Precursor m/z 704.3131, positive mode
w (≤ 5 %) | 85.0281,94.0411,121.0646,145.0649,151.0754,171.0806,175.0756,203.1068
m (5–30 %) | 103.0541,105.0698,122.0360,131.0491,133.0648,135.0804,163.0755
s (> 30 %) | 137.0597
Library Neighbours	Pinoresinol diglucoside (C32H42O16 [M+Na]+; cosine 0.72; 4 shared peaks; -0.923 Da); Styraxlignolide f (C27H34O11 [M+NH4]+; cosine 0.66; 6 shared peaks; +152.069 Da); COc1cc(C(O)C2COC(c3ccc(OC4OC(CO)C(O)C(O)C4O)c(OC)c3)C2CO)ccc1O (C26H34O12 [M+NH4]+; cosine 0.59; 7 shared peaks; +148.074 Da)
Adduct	[M+NH4]+
Neutral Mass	686.2786
Formula	C32H46O16
Smiles	COc1cc(CC(COC2OC(CO)C(O)C(O)C2O)C(COC2OC(CO)C(O)C(O)C2O)Cc2ccc(O)c(OC)c2)ccc1O
Name	Secoisolariciresinol diglucoside
Instrument	Orbitrap ID-X
Collision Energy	60% (normalized)
